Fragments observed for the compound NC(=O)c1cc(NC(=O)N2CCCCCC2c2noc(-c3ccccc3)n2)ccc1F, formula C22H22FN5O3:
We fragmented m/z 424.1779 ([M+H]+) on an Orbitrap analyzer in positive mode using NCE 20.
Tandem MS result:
270.124 999 "C15H16N3O2+"
98.096 578 "C6H12N+"
244.145 513 "C14H18N3O+"
105.033 116 "C7H5O+"
278.130 46 "C14H17FN3O2+"
